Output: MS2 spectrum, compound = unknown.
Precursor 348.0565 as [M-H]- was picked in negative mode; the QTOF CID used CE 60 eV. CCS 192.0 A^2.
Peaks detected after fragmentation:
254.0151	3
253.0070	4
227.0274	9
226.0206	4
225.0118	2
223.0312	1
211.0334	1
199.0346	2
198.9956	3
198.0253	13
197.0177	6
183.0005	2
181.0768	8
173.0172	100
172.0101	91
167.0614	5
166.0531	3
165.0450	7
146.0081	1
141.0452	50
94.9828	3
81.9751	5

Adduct [M-H]- -> M = 348.0565 + 1.0073 = 349.0638 Da
Mass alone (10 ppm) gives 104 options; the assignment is C16H16ClN3O2S, error -4.0 ppm, RDBE 10.
Fragment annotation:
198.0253 C11H6N2S-, loss of C5H9ClNO2
197.0177 C11H5N2S-, loss of C5H10ClNO2
173.0172 C9H5N2S-, loss of C7H10ClNO2
172.0101 C9H4N2S-, loss of C7H11ClNO2
141.0452 C9H5N2-, loss of C7H10ClNO2S
Observed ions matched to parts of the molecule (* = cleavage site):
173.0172 *Nc1cccnc1-c1ccc(*)s1
172.0101 *Nc1cccnc1-c1ccc(*)s1
This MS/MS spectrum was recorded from CCN1CC(C(=O)Nc2cccnc2-c2ccc(Cl)s2)CC1=O, which has the formula C16H16ClN3O2S.
